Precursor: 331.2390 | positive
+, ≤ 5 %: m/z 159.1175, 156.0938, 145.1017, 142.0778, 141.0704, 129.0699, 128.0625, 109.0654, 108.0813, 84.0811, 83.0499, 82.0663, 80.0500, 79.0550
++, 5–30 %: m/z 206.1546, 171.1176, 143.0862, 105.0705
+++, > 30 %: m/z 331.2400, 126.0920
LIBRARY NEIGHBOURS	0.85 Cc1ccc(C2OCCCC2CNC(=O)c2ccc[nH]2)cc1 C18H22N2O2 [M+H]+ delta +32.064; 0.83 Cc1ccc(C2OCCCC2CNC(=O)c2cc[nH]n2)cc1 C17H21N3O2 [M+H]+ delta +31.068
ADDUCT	[M+H]+
CANDIDATE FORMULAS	C20H30N2O2 (+3.0 ppm), C15H31ClN6 (+5.6 ppm), C17H34N2O2S (-7.2 ppm), C13H27FN8O (+7.7 ppm); 13 CHNOPSFCl formulas within 10 ppm
FORMULA	C20H30N2O2
SMILES	Cc1ccccc1C1(CNC(=O)CC2CCCNC2)CCOCC1
INSTRUMENT	Bruker timsTOF Pro 2
COLLISION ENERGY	stepped 20/40/60 eV
